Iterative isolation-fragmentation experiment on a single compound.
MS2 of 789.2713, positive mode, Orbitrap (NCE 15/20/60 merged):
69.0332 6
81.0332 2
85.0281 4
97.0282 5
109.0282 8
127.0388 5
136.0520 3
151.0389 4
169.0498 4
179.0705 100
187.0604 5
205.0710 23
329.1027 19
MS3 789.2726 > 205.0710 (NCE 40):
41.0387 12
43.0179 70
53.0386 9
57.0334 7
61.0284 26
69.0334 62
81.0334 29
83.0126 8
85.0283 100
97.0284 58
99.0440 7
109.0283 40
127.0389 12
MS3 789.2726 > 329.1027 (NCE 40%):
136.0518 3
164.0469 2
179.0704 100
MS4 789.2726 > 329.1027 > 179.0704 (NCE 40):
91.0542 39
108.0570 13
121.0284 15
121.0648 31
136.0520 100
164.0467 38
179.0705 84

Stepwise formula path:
C37H45N2O17+ -(C29H32N2O11)-> C8H13O6+
C37H45N2O17+ -(C19H28N2O11)-> C18H17O6+ -(C8H6O3)-> C10H11O3+
Which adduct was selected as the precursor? [M+NH4]+. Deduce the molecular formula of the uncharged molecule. C37H41NO17. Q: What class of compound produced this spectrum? Phenylpropanoids and polyketides > Tannins > Hydrolyzable tannins. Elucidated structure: Oc1cc(OC(=O)c2c(C)cc(OC(=O)c3c(C)cc(OC)cc3OC)cc2OC2OC(CO)C(O)C(O)C2OC(C)=O)cc(C)c1C(=O)NC(C)C(=O)O. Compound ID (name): Amidepsine H.
